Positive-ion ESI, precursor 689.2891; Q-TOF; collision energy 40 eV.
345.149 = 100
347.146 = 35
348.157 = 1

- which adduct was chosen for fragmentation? [2M+H]+
- Empirical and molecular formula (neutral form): C18H21ClN4O
